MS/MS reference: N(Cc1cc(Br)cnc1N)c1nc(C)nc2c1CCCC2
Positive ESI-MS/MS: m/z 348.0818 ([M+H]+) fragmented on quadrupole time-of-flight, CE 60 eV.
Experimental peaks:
164.119	100
147.092	7
136.088	32
123.092	11
106.065	3
106.053	7
95.061	5
79.054	5
Ion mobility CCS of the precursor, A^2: 177.8
